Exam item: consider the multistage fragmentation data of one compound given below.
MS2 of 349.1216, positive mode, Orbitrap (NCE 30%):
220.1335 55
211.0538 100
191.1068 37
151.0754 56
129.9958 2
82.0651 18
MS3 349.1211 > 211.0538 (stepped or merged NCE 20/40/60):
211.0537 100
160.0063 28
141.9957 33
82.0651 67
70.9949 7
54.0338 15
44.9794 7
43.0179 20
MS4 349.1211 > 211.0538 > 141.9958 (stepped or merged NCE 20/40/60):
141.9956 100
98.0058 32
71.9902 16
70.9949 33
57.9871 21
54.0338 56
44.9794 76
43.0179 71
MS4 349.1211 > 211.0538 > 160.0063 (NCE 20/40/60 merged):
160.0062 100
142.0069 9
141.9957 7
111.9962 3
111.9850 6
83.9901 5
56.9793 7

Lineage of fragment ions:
C17H21N2O4S+ -(C8H10O2)-> C9H11N2O2S+ -(C4H7N)-> C5H4NO2S+
Question: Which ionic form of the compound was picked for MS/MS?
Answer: [M+H]+
Question: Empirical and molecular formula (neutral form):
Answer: C17H20N2O4S
Question: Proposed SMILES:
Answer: COc1ccc(C2CCCN2Cc2nc(C(=O)O)cs2)c(OC)c1
Question: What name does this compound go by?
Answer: 2-{[2-(2,4-dimethoxyphenyl)pyrrolidin-1-yl]methyl}-1,3-thiazole-4-carboxylic acid
